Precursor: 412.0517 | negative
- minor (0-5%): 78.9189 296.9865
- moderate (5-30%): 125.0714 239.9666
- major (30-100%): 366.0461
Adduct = [M+HCOO]-
Formula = C15H18BrN3O3
Smiles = COc1ccc(Br)cc1CNC(=O)N1CC(=O)N(C2CC2)C1
Instrument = Bruker timsTOF Pro 2
Collision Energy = 20/40/60 eV combined
Ccs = 189.1
